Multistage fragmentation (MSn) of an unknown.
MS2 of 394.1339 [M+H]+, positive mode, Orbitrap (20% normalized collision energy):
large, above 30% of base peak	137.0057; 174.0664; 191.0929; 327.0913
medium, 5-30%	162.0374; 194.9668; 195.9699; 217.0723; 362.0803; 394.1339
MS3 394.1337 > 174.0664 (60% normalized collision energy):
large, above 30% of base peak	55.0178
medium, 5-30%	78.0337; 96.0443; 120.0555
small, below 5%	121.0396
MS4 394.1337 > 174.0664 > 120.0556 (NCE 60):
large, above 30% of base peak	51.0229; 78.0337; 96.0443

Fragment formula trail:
C20H20N5O2S+ -(C11H12N2OS)-> C9H8N3O+ -(C3H2O)-> C6H6N3+
1. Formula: C20H19N5O2S
2. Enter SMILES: O=C(CC(c1ccsc1)n1cccc1)NCCc1nc(-c2ccccn2)no1
